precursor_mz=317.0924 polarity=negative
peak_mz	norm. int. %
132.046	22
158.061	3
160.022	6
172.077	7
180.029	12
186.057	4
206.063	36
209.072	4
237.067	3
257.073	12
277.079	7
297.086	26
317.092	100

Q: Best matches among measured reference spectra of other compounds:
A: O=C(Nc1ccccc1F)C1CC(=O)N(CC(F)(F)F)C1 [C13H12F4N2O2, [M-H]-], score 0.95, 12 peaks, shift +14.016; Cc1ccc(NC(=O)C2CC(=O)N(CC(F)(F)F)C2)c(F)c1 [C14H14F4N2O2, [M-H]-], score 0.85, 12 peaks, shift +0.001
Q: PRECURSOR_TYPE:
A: [M-H]-
Q: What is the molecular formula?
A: C14H14F4N2O2
Q: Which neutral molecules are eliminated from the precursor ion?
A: FH (hydrogen fluoride) to 297.086
Q: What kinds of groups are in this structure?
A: amide; lactam; benzene ring; trifluoromethyl; aryl fluoride
Q: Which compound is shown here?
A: N-(2-fluoro-5-methylphenyl)-5-oxo-1-(2,2,2-trifluoroethyl)pyrrolidine-3-carboxamide
Q: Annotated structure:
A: Cc1ccc(F)c(NC(=O)C2CC(=O)N(CC(F)(F)F)C2)c1
Q: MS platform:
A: Bruker timsTOF Pro 2
Q: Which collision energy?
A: 20 eV
Q: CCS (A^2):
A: 170.9
